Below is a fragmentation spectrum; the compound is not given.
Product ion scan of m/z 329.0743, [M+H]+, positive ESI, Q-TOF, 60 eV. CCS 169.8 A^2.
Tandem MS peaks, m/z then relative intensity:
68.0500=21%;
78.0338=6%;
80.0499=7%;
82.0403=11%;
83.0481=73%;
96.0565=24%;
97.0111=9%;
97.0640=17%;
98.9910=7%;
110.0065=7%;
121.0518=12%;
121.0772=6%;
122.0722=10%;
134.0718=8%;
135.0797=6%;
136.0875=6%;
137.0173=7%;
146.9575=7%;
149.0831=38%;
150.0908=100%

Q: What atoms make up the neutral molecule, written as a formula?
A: C12H16N4O3S2
Q: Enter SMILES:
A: COCc1nc2n(n1)CCCC2NS(=O)(=O)c1cccs1
Q: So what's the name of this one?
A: N-[2-(methoxymethyl)-5H,6H,7H,8H-[1,2,4]triazolo[1,5-a]pyridin-8-yl]thiophene-2-sulfonamide
